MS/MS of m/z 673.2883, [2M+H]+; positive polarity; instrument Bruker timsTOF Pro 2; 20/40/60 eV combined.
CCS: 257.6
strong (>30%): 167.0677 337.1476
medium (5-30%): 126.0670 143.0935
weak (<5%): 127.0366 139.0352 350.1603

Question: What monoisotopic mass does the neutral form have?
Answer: 336.1398
Question: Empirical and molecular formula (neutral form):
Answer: C16H18F2N4O2
Question: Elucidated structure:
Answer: [nH]1[nH]c(CCCNC(=O)C2(c3ccc(F)cc3F)CCC2)nc1=O
